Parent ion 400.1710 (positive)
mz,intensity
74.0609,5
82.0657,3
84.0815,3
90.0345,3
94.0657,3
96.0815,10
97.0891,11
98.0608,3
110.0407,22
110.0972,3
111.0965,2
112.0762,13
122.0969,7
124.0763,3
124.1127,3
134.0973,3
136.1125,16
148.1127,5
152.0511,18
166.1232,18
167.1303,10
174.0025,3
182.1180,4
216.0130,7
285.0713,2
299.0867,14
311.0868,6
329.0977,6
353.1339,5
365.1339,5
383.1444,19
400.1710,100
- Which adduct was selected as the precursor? [M+H]+
- Molecular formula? C18H26FN3O4S
- Identify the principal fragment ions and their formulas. 383.1444 C18H24FN2O4S+, 166.1232 C10H16NO+, 152.0511 C8H7FNO+, 136.1125 C9H14N+, 110.0407 C6H5FN+
- Compute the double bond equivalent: 7
- Structure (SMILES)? CC(=O)Nc1cc(S(=O)(=O)N2CCCCC2C2CC(N)CCO2)ccc1F
- Instrument: Bruker timsTOF Pro 2
- Which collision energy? stepped 20/40/60 eV
- CCS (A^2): 189.4
